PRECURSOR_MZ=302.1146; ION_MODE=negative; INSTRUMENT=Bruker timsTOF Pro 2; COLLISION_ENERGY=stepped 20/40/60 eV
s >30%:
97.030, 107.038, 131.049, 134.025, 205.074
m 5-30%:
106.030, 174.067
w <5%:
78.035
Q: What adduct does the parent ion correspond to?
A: [M-H]-
Q: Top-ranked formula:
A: C15H17N3O4
Q: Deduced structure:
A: O=C(Nc1ccc(OCc2noc(C)n2)cc1)C1(O)CCC1
